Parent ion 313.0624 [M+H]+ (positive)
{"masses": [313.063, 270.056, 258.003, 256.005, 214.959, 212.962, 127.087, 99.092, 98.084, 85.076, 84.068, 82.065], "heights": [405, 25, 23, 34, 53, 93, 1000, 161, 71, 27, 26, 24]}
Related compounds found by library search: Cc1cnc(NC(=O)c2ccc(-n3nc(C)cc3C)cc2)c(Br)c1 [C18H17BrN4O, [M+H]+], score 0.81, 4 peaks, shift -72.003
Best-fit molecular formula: C13H14Cl2N4O
The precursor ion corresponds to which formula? C13H15Cl2N4O+
Which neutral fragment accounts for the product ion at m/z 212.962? C5H12N2
Functional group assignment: tertiary amine, benzene ring, piperazine, aryl chloride
Structural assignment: CN1CCN(c2nc(-c3cc(Cl)cc(Cl)c3)no2)CC1
Instrument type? Bruker timsTOF Pro 2
CE: 20 eV
CCS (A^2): 183.7
